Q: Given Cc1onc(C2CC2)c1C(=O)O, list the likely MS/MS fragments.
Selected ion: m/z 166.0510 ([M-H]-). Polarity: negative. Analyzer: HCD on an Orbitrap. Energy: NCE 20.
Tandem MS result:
55.018|0.026 82.029|1.000 107.037|0.053 122.061|0.819 166.050|0.069
